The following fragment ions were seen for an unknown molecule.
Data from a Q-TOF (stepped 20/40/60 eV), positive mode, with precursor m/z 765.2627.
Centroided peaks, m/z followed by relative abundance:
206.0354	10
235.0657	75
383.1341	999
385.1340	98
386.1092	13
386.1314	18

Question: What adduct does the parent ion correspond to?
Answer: [2M+H]+
Question: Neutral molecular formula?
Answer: C20H19FN4OS
Question: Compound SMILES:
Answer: Cc1nc(N)c2c(C)c(C(=O)N3CC=C(c4ccccc4F)CC3)sc2n1
